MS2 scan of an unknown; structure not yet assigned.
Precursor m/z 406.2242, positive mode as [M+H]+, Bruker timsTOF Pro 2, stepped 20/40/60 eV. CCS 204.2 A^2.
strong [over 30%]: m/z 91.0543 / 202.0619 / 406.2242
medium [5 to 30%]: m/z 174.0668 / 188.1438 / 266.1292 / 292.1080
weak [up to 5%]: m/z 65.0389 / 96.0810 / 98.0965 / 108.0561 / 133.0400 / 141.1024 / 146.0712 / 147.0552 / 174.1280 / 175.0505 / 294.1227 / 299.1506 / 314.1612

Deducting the [M+H]+ adduct from the precursor gives 406.2242 - 1.0073 = 405.2169 Da.
Searched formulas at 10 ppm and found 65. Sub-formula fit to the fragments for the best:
C15H29ClFN9O +0.4 ppm, 96%
C14H29FN9O2P +0.8 ppm, 99%
C23H27N5O2 +1.1 ppm, 100%
C18H30F3N5S -1.2 ppm, 99%
C18H28ClN9 +3.2 ppm, 100%
Coverage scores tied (C23H27N5O2, C18H28ClN9); formula set to C23H27N5O2 (+1.1 ppm, RDBE 13).
Fragment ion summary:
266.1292 C16H16N3O+, loss of C7H12N2O
202.0619 C10H8N3O2+, loss of C13H20N2
188.1438 C13H18N+, loss of C10H10N4O2
174.0668 C9H8N3O+, loss of C14H20N2O
91.0543 C7H7+, loss of C16H21N5O2; benzyl/tropylium
Fragments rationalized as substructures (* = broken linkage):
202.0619 *C(=O)c1ccc(=O)n(-c2cnn(C)c2)c1
188.1438 *CC1CCCCN1Cc1ccccc1
174.0668 *c1ccc(=O)n(-c2cnn(C)c2)c1
91.0543 *Cc1ccccc1
Everything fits Cn1cc(-n2cc(C(=O)NCC3CCCCN3Cc3ccccc3)ccc2=O)cn1, a C23H27N5O2 molecule.
